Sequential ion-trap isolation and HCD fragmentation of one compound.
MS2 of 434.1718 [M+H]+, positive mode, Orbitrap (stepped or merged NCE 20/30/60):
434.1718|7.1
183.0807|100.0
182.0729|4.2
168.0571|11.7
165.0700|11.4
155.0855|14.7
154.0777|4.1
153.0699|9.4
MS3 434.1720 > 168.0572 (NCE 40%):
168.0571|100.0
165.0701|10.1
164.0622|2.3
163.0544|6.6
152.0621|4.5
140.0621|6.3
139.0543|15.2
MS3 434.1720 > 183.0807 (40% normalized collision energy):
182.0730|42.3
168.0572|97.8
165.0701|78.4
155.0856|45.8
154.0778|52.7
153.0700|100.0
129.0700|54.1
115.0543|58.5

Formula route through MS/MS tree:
C24H24N3O5+ -(C12H16N3O4)-> C12H8O+
C24H24N3O5+ -(C11H13N3O4)-> C13H11O+
- Write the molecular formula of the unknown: C24H23N3O5
- Suggested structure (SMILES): O=C(Oc1ccc([N+](=O)[O-])cc1)N1CCN(Cc2cccc(Oc3ccccc3)c2)CC1
